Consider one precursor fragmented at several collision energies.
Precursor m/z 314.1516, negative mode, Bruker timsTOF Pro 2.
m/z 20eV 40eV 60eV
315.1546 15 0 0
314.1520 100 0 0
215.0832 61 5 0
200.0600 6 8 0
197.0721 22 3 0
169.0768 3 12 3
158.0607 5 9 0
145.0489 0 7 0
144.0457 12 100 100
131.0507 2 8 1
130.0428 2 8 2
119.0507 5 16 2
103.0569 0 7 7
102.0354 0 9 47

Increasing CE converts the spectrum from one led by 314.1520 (C17H20N3O3-) to one led by 144.0457 (C9H6NO-).
ADDUCT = [M-H]-
FRAGMENTS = 215.0832 C12H11N2O2-, 197.0721 C12H9N2O-, 169.0768 C11H9N2-, 144.0457 C9H6NO-
FORMULA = C17H21N3O3
SMILES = CC(C)CNC(=O)CNC(=O)Cc1cc(-c2ccccc2)on1
